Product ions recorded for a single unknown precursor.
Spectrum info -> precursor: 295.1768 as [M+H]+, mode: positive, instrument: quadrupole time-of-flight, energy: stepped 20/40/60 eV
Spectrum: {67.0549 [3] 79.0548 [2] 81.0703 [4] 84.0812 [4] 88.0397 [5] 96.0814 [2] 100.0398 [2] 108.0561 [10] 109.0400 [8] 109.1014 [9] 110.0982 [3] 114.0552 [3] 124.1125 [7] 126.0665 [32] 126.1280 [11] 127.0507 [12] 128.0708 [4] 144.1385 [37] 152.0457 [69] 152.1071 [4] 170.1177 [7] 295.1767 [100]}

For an [M+H]+ ion, the uncharged species has mass 295.1768 - 1.0073 = 294.1695 Da.
Accurate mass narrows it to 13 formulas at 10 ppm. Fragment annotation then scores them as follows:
C14H22N4O3 +1.1 ppm, 99%
C11H23FN4O4 -2.8 ppm, 41%
C9H23ClN8O +4.0 ppm, 61%
C8H23N8O2P +4.6 ppm, 63%
C12H21F3N4O +9.4 ppm, 49%
The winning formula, C14H22N4O3, shows a +1.1 ppm deviation and RDBE 6.
Consistent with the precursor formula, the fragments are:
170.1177 C9H16NO2+, loss of C5H7N3O
152.0457 C6H6N3O2+, loss of C8H17NO
144.1385 C8H18NO+, loss of C6H5N3O2
127.0507 C5H7N2O2+, loss of C9H16N2O
126.1280 C8H16N+, loss of C6H7N3O3
126.0665 C5H8N3O+, loss of C9H15NO2
109.1014 C8H13+, loss of C6H10N4O3
109.0400 C5H5N2O+, loss of C9H18N2O2
108.0561 C5H6N3+, loss of C9H17NO3
Explained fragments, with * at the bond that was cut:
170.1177 *C(=O)N1CCC(O)CC(C)(C)C1
152.0457 *C(=O)Nc1ccnc(OC)n1
144.1385 *N1CCC(O)CC(C)(C)C1
126.1280 *C1CCN(*)CC(C)(C)C1
With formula C14H22N4O3, the structure that explains the spectrum is COc1nccc(NC(=O)N2CCC(O)CC(C)(C)C2)n1.
